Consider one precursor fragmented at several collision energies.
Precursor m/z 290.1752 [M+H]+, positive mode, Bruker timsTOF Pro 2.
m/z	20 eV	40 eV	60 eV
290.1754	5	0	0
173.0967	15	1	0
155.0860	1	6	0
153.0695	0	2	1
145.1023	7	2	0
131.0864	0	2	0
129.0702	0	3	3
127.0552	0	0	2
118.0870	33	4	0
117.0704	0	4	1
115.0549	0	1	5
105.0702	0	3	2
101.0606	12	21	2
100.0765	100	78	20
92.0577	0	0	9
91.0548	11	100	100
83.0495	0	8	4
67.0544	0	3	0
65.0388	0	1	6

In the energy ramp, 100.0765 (C5H10NO+) starts as the base peak and 91.0548 (C7H7+) ends as it.
Give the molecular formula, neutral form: C17H23NO3
Candidate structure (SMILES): CC(CCC(=O)O)NC(=O)CC1CC(c2ccccc2)C1
